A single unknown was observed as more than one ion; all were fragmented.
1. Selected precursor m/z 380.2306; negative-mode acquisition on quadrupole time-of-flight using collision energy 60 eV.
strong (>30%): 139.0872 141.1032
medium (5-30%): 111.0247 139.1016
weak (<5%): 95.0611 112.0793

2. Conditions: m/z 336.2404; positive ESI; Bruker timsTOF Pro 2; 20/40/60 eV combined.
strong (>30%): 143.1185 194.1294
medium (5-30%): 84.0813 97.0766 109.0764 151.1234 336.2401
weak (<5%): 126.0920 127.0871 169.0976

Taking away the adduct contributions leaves 335.2324 from 380.2306 as [M+HCOO]-, 335.2331 from 336.2404 as [M+H]+.
So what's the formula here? C17H29N5O2. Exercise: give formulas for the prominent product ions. from the [M+H]+ precursor, 194.1294 C10H16N3O+; 151.1234 C9H15N2+; 143.1185 C7H15N2O+; 97.0766 C5H9N2+; 84.0813 C5H10N+. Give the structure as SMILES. CC(=O)NC1CCCN(C(=O)NCC(C)Cn2nc(C)cc2C)C1. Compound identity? N-[3-(3,5-dimethyl-1H-pyrazol-1-yl)-2-methylpropyl]-3-acetamidopiperidine-1-carboxamide.
